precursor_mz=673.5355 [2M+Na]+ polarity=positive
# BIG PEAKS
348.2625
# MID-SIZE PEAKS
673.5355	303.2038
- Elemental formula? C18H35N3O2
- What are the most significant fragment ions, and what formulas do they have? 348.2625 C18H35N3NaO2+; 303.2038 C16H28N2NaO2+
- What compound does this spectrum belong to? 3-[(dimethylamino)methyl]-1'-(2,2-dimethylpropyl)-3-hydroxy-[1,3'-bipiperidin]-2'-one
- Give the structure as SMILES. CN(C)CC1(O)CCCN(C2CCCN(CC(C)(C)C)C2=O)C1
- Which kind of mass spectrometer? Bruker timsTOF Pro 2
- Collision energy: stepped 20/40/60 eV
- Collision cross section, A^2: 253.7
